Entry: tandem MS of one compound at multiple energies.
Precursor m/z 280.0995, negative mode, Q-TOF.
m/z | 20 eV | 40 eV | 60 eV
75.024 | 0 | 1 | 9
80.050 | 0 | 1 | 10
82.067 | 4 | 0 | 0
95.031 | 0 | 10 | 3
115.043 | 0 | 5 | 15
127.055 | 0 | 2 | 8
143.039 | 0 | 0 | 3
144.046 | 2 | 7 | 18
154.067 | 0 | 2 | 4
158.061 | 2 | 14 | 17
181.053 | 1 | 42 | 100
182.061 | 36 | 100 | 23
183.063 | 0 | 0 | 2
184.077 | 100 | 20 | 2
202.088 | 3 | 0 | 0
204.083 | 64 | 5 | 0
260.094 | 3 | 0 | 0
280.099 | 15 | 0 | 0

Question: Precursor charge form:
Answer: [M-H]-
Question: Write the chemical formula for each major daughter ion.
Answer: 204.083 C12H11FNO-, 184.077 C12H10NO-, 182.061 C12H8NO-, 158.061 C10H8NO-, 144.046 C9H6NO-, 115.043 C8H5N-, 95.031 C6H4F-
Question: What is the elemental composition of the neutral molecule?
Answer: C14H16FNO4
Question: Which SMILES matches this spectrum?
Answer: COCC1(C(=O)O)CCCN1C(=O)c1ccccc1F
Question: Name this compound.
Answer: 1-(2-fluorobenzoyl)-2-(methoxymethyl)pyrrolidine-2-carboxylic acid
